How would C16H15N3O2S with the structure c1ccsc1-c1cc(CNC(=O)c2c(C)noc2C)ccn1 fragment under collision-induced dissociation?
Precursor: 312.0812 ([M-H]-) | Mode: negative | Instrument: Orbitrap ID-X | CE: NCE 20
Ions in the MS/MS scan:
moz 312.080 i 100, moz 215.027 i 21, moz 138.043 i 14, moz 96.045 i 11, moz 41.998 i 7,
moz 255.059 i 5, moz 151.050 i 5, moz 269.074 i 4, moz 297.057 i 3, moz 282.070 i 2
